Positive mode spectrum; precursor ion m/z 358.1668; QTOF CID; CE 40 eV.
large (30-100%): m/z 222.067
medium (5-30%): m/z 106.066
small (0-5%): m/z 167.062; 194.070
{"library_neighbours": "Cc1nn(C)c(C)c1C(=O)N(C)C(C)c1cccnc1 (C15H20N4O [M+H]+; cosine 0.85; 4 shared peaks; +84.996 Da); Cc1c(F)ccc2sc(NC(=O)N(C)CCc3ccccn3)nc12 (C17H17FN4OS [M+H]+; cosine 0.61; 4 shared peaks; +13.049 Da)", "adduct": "[M+H]+", "formula": "C21H19N5O", "precursor_ion": "C21H20N5O+", "smiles": "CN(CCc1ccncc1)C(=O)c1cnn2c(-c3ccccc3)ccnc12"}
